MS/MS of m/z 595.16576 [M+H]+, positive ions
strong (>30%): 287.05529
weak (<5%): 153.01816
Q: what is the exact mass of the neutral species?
594.1585
Formula:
C27H30O15
Label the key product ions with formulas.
287.05529 C15H11O6+
Diagnostic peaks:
153.01816 = flavonoid A-ring RDA ion (1,3A+)
Compound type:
Flavonoids / Flavonoid glycosides
Known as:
Lonicerin
What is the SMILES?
CC1OC(OC2C(Oc3cc(O)c4c(=O)cc(-c5ccc(O)c(O)c5)oc4c3)OC(CO)C(O)C2O)C(O)C(O)C1O
Natural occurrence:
Cynara cardunculus, Mentha x piperita, among others
Which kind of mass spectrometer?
Orbitrap ID-X
CE:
NCE 60
